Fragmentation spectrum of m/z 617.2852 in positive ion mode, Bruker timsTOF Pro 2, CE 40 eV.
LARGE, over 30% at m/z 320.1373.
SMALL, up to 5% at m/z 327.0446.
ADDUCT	[2M+Na]+
NEUTRAL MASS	297.1477
FORMULA	C17H19N3O2
PRECURSOR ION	C34H38N6NaO4+
FRAGMENTS	320.1373 C17H19N3NaO2+
